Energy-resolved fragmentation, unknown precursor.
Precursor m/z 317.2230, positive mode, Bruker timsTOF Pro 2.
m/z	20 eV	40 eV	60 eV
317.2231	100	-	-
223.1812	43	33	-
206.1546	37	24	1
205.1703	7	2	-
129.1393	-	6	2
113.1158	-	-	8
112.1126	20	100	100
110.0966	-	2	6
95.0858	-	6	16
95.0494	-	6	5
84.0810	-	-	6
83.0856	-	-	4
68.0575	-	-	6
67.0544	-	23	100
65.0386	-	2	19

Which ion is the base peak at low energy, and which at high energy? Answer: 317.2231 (C19H29N2O2+) and 67.0544 (C5H7+), respectively.
adduct: [M+H]+
fragments: 223.1812 C13H23N2O+; 206.1546 C13H20NO+; 112.1126 C7H14N+; 95.0858 C7H11+; 67.0544 C5H7+; 65.0386 C5H5+
formula: C19H28N2O2
smiles: O=C(NCC1CCCCN(C(=O)C2CC=CC2)C1)C1CC=CC1
